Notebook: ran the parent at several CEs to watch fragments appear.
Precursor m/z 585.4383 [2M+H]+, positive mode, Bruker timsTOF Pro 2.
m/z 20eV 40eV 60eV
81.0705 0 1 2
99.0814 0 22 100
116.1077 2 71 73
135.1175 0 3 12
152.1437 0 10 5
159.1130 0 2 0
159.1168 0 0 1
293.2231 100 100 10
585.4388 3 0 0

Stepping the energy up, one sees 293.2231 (C17H29N2O2+) lose its lead to 99.0814 (C6H11O+).
What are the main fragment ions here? 293.2231 C17H29N2O2+; 152.1437 C10H18N+; 135.1175 C10H15+; 116.1077 C6H14NO+; 99.0814 C6H11O+. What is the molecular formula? C17H28N2O2. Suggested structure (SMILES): O=C(NCC1CCOCC1)NC1CC2CC1C1CCCC21.
